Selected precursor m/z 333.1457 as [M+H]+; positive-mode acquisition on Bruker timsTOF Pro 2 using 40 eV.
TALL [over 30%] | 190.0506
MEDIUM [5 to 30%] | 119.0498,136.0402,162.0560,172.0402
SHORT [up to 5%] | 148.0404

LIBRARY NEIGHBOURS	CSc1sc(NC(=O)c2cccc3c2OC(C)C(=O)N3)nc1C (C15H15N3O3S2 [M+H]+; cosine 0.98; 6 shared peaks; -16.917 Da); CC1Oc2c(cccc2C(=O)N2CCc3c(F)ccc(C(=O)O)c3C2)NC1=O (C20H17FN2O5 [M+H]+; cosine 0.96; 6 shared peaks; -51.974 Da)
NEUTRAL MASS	332.1372
CANDIDATE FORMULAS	C20H19F3O (-1.1 ppm), C17H20N2O5 (+3.6 ppm), C14H24N2O5S (-6.5 ppm), C10H23ClF2N6S (+6.8 ppm); 58 CHNOPSFCl formulas within 10 ppm
FORMULA	C17H20N2O5
PRECURSOR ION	C17H21N2O5+
NAME	3-methyl-1-(2-methyl-3-oxo-3,4-dihydro-2H-1,4-benzoxazine-8-carbonyl)piperidine-3-carboxylic acid
SMILES	CC1Oc2c(cccc2C(=O)N2CCCC(C)(C(=O)O)C2)NC1=O
